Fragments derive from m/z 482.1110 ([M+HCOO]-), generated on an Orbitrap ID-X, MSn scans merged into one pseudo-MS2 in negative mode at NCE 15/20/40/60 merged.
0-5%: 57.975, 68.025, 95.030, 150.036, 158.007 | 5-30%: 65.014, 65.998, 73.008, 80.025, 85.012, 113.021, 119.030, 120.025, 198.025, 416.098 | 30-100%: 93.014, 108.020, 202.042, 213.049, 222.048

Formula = C22H17F2N5OS
Smiles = CC(c1nc(-c2ccc(C#N)cc2)cs1)C(O)(Cn1cncn1)c1ccc(F)cc1F
Name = Ravuconazole
